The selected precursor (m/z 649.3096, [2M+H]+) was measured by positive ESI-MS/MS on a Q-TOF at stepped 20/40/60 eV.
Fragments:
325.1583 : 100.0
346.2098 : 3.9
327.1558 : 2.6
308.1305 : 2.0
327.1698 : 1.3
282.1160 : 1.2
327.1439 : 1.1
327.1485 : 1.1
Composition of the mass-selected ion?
C32H49N4O6S2+
Elemental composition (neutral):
C16H24N2O3S
Structural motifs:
sulfone; secondary amine; tertiary amine; benzene ring; piperidine; pyrrolidine
Structural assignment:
CS(=O)(=O)c1cccc(OCCN2CCCC3CNCC32)c1
